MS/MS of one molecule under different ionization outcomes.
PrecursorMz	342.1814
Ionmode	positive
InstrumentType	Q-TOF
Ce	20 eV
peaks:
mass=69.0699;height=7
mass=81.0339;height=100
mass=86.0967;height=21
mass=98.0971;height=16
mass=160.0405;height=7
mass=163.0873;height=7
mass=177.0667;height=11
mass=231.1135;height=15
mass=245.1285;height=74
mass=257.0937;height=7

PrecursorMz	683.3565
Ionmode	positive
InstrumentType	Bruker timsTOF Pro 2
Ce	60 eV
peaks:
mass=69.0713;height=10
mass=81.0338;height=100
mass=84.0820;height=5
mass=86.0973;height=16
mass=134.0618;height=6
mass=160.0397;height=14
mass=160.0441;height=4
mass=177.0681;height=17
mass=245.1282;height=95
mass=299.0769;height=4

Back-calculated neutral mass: 341.1741 from 342.1814 as [M+H]+, 341.1746 from 683.3565 as [2M+H]+.
formula: C19H23N3O3
fragments: from the [2M+H]+ precursor, 245.1282 C14H17N2O2+, 160.0397 C9H6NO2+, 86.0973 C5H12N+, 81.0338 C5H5O+, 69.0713 C5H9+
smiles: CC1CC(NC(=O)NCc2cccc(C(=O)NCc3ccco3)c2)C1
